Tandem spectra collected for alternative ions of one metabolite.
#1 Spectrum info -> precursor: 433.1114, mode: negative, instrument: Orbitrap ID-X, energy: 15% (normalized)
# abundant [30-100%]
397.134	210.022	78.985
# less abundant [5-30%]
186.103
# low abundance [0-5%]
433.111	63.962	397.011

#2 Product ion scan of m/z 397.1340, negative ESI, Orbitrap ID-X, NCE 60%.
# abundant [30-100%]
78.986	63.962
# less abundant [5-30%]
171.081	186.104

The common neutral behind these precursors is 398.1420 from 433.1114 as [M+Cl]-; 398.1413 from 397.1340 as [M-H]-.
FORMULA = C20H22N4O3S
FRAGMENTS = from the [M+Cl]- precursor, 397.134 C20H21N4O3S-; 210.022 C9H8NO3S-; 186.103 C11H12N3-; 78.985 CH3O2S-
SMILES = Cc1nn(C)c(NC(=O)Nc2ccc(CS(C)(=O)=O)cc2)c1-c1ccccc1
